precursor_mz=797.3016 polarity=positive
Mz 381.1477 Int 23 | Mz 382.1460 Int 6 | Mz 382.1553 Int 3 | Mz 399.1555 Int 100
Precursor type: [2M+H]+
Anyone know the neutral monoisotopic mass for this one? 398.1478
Candidate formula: C21H22N2O6
What's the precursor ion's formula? C42H45N4O12+
Annotate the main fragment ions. 399.1555 C21H23N2O6+
MS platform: Bruker timsTOF Pro 2
Which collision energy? 20 eV
Collision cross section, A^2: 271.0
